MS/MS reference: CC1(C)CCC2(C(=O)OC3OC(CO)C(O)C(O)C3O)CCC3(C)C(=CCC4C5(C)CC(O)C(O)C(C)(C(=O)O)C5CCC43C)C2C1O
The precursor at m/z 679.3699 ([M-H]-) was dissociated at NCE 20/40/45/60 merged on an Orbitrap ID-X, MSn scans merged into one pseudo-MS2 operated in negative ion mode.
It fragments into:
455.3146/100(C29H43O4-) 679.3663/80(C36H55O12-) 59.0135/68(C2H3O2-) 437.3038/60(C29H41O3-) 517.3140/47(C30H45O7-)
